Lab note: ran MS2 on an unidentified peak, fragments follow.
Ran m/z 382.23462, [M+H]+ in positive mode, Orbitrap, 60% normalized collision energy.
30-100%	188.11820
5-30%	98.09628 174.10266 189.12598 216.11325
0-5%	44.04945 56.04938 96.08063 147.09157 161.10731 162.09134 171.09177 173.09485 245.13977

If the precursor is [M+H]+, then M = 382.23462 - 1.0073 = 381.2273 Da.
20 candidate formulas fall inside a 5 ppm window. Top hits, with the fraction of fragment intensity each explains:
C20H35N3S2 +0.3 ppm, 92%
C20H27N7O -1.0 ppm, 100%
C15H27F4N7 +2.5 ppm, 21%
C19H31N3O5 +2.6 ppm, 91%
C17H28FN7O2 -4.0 ppm, 100%
Rather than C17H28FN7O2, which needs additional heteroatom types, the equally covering C20H27N7O is selected (-1.0 ppm, RDBE 11).
Which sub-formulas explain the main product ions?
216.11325 C12H14N3O+, loss of C8H14N4
189.12598 C11H15N3+, loss of C9H13N4O
188.11820 C11H14N3+, loss of C9H14N4O
174.10266 C10H12N3+, loss of C10H16N4O
98.09628 C6H12N+, loss of C14H16N6O
Our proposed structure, Cc1nc2c(c(C)nn2C)c(C)c1CC(=O)N1CCCC(Cn2ccnn2)C1, matches the formula C20H27N7O.
